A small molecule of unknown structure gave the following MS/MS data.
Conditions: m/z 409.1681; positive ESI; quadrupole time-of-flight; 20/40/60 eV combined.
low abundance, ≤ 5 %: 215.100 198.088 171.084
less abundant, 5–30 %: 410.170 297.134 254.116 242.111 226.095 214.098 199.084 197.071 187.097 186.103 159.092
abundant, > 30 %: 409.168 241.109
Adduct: [M+H]+. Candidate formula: C22H21FN4O3. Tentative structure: Cc1cc(C)cc(-n2ncc3c(=O)n(CC(O)COc4ccc(F)cc4)cnc32)c1.
